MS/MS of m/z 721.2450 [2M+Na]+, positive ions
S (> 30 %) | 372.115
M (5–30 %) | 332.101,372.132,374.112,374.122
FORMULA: C14H21F2N3O3S
RDBE: 5
INSTRUMENT: Bruker timsTOF Pro 2
COLLISION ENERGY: 60 eV
CCS: 243.2
